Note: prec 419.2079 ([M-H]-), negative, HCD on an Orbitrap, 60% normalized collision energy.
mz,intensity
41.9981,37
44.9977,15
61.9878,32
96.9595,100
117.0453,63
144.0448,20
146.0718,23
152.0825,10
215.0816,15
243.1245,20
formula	C24H28N4O3
fragments	243.1245 C13H15N4O-; 146.0718 C8H8N3-; 144.0448 C9H6NO-; 117.0453 C7H5N2-; 41.9981 CNO-
diagnostic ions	41.9981 = cyanate
smiles	CCOc1ccccc1C(=O)N1CCCC1C(=O)NCc1nc2ccccc2n1CC
